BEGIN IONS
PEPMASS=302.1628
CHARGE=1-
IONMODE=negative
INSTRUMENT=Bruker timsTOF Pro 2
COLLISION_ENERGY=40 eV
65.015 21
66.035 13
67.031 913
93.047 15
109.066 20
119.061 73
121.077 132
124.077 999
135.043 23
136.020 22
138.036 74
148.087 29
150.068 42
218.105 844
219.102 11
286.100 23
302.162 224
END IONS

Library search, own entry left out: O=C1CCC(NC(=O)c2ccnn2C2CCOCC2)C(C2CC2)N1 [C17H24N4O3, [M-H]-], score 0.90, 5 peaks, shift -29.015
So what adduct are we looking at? [M-H]-
Mass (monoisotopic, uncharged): 303.1695
Candidate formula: C15H21N5O2
Contained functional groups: amide; pyrazole
Suggested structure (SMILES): CCc1cc(NC(=O)c2ccnn2C2CCOCC2)n(C)n1
